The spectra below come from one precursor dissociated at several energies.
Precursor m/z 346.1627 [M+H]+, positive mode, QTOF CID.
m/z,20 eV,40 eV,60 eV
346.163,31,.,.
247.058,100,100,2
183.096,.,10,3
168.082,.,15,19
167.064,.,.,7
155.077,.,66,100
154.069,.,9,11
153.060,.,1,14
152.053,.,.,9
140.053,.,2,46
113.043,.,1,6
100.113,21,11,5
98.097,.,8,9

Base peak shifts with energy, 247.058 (C9H15N2O2S2+) first, then 155.077 (C8H13NS+) at the top of the ramp.
Best-fit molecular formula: C15H27N3O2S2. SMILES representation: CC1CCCCN1S(=O)(=O)NCCc1nc(C(C)(C)C)cs1.
